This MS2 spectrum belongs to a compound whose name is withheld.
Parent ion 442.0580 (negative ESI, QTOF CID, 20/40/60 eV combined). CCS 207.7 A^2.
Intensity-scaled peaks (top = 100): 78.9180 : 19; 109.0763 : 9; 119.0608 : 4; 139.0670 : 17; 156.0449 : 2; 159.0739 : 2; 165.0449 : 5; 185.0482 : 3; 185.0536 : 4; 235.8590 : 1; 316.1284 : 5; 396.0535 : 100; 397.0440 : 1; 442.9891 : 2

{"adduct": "[M+HCOO]-", "formula": "C17H18BrF2N3O", "smiles": "Cc1nn(C(F)F)c(C)c1CC(=O)NC1CC1c1ccccc1Br"}
